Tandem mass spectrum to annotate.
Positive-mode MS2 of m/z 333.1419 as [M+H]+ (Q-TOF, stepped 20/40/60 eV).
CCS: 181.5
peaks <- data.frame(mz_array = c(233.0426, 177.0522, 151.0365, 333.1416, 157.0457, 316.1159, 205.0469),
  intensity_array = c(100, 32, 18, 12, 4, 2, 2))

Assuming [M+H]+, subtracting the adduct gives 333.1419 - 1.0073 = 332.1346 Da for the neutral.
Formula: C18H18F2N2O2, +3.0 ppm, RDBE 10 (one of 61 candidates at 10 ppm).
Fragment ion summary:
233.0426 C13H7F2O2+, loss of C5H12N2
177.0522 C11H7F2+, loss of C7H12N2O2
Identified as NC1CCN(C(=O)c2ccc(Oc3ccc(F)cc3F)cc2)CC1 (molecular formula C18H18F2N2O2).
